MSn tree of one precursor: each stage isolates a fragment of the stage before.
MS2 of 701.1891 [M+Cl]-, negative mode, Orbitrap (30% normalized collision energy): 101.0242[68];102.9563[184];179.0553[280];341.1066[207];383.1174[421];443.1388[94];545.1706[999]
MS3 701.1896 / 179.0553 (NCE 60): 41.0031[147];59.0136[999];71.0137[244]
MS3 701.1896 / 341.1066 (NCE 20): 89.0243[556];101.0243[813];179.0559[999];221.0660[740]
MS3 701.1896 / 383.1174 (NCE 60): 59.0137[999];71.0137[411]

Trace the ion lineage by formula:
C24H42ClO21-, minus C18H31ClO15 gives C6H11O6-
C24H42ClO21-, minus C12H21ClO10 gives C12H21O11-
C24H42ClO21-, minus C10H19ClO9 gives C14H23O12-
FORMULA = C24H42O21
NP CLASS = Carbohydrates > Saccharides
SMILES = OCC1OC(OCC2OC(OCC3OC(OCC4OC(O)C(O)C(O)C4O)C(O)C(O)C3O)C(O)C(O)C2O)C(O)C(O)C1O
NAME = Isomaltotetraose
